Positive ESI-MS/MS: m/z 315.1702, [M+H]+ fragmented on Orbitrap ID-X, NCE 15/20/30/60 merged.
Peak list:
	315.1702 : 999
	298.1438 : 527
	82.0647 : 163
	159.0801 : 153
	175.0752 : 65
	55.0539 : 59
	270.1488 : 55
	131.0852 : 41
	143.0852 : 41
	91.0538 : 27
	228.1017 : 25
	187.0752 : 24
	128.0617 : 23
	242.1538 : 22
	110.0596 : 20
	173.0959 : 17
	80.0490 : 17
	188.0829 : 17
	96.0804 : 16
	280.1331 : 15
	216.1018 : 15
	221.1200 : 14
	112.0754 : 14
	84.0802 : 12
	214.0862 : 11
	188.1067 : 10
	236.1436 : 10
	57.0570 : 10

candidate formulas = C18H22N2O3 (-0.4 ppm), C8H20F2N8O3 (+0.9 ppm), C10H26N4O5S (+1.7 ppm); 17 CHNOPSFCl formulas within 5 ppm
formula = C18H22N2O3
fragments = 298.1438 C18H20NO3+; 175.0752 C11H11O2+; 159.0801 C11H11O+; 82.0647 C5H8N+; 55.0539 C4H7+
neutral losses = H3N (ammonia) to 298.1438
class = Phenylpropanoids and polyketides / Coumarins and derivatives
smiles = Cc1ccc2c(CN3CCC(C(N)=O)CC3)cc(=O)oc2c1C
